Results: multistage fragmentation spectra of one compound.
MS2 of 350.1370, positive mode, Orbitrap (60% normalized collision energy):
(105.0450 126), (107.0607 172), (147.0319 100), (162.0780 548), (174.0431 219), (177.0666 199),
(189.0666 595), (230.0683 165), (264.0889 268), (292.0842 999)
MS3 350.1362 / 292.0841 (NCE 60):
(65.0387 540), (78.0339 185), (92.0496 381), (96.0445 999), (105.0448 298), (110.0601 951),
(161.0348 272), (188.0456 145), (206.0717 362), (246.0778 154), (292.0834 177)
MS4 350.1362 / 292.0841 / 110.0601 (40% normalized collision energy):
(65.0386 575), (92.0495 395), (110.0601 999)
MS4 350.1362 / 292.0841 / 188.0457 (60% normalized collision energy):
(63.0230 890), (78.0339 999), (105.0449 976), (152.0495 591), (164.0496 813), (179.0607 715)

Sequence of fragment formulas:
C17H16N7O2+, minus C2H6N2 gives C15H10N5O2+
Ion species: [M+H]+. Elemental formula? C17H15N7O2. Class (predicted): Diazanaphthalenes / Benzodiazines. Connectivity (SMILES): O(C)c1cc2ncnc(-n3nc(-c4ccccn4)nc3N)c2cc1OC.
